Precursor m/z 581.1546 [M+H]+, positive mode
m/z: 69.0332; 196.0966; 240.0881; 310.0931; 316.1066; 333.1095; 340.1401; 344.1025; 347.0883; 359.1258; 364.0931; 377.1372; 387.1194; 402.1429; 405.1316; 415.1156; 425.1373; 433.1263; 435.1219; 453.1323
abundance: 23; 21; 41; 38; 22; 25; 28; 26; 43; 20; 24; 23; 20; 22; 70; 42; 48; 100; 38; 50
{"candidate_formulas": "C24H25F5N2O9 (-1.2 ppm), C23H26FN6O9P (-1.7 ppm), C25H29F4O9P (-2.1 ppm); 424 CHNOPSFCl formulas within 5 ppm", "formula": "C23H26FN6O9P", "name": "Fostamatinib", "smiles": "c1cc2c(nc1Nc1nc(Nc3cc(OC)c(OC)c(OC)c3)ncc1F)N(COP(=O)(O)O)C(=O)C(C)(C)O2", "instrument": "Orbitrap ID-X", "collision_energy": "NCE 60%"}
